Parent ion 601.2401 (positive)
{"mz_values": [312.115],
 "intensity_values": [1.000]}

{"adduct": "[2M+Na]+", "formula": "C15H19N3OS", "instrument": "Bruker timsTOF Pro 2", "collision_energy": "20 eV", "ccs": "240.6"}
